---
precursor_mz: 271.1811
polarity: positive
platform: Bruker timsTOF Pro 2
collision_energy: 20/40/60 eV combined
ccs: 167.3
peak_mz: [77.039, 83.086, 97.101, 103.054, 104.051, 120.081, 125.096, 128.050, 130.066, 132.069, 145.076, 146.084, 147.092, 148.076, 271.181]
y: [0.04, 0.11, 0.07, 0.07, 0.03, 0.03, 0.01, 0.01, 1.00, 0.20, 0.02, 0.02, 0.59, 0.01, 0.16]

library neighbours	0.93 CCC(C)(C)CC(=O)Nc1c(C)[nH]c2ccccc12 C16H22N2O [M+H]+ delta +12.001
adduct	[M+H]+
candidate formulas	C9H24ClFN6 (+1.2 ppm), C17H22N2O (+2.3 ppm), C15H27O2P (-3.9 ppm), C16H27ClO (-4.5 ppm), C12H22F4N2 (+7.1 ppm); 10 CHNOPSFCl formulas within 10 ppm
formula	C17H22N2O
smiles	Cc1[nH]c2ccccc2c1NC(=O)CC1(C)CCCC1
name	N-(2-methyl-1H-indol-3-yl)-2-(1-methylcyclopentyl)acetamide
